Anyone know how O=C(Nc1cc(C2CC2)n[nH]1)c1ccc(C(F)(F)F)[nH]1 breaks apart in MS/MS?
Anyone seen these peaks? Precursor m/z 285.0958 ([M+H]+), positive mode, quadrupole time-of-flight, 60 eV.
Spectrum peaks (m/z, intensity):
30-100%	96.056 [C4H6N3+]	114.015 [C5H2F2N+]	122.035 [C5H4N3O+]	142.011 [C6H2F2NO+]
5-30%	80.050	83.048	124.087 [C6H10N3+]	162.016 [C6H3F3NO+]
CCS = 166.2
